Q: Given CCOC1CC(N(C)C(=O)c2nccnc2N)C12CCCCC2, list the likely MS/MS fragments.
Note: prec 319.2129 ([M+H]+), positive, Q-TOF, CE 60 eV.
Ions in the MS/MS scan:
# > 30 %
77.0388; 79.0544; 91.0548; 93.0702; 94.0406
# 5–30 %
120.0564; 150.0671; 162.0670
Ion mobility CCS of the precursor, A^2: 184.7
